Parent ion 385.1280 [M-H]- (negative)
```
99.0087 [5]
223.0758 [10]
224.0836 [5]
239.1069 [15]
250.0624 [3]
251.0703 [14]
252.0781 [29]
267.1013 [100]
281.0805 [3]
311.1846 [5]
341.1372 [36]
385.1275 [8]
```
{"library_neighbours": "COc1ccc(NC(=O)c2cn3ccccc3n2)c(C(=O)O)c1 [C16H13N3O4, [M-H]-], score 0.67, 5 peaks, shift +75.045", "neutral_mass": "386.1366", "candidate_formulas": "C22H21ClF2N2 (-2.2 ppm), C21H22O7 (-3.3 ppm), C13H14F4N10 (+3.6 ppm); 63 CHNOPSFCl formulas within 5 ppm", "formula": "C21H22O7", "fragments": "341.1372 C20H21O5-, 267.1013 C17H15O3-, 252.0781 C16H12O3-", "neutral_losses": "CO2 (carbon dioxide) to 341.1372", "rdbe": "11", "class": "Oxasteroids and derivatives", "smiles": "COCC1OC(=O)c2coc3c2C1(C)C1=C(C3=O)C2CCC(=O)C2(C)CC1O", "instrument": "Orbitrap ID-X, MSn scans merged into one pseudo-MS2", "collision_energy": "stepped or merged NCE 20/30/40/60"}
